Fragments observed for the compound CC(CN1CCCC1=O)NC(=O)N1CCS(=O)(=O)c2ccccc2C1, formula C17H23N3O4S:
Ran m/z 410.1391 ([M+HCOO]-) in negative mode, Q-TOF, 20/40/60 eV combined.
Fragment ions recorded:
m/z & relative abundance \\
130.066 & 4 \\
132.082 & 39 \\
196.044 & 100 \\
300.172 & 11 \\
364.134 & 83 \\
Ion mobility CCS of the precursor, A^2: 189.7
